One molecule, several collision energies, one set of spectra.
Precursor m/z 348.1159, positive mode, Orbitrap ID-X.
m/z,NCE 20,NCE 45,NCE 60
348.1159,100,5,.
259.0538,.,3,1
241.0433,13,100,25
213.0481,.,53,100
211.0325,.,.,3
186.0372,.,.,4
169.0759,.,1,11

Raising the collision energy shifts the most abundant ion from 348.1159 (C20H18N3OS+) to 213.0481 (C12H9N2S+).
ADDUCT	[M+H]+
FRAGMENTS	241.0433 C13H9N2OS+; 213.0481 C12H9N2S+
FORMULA	C20H17N3OS
SMILES	c1cccc(CNC(=O)c2sc3nc4c(C)cccc4cc3c2N)c1
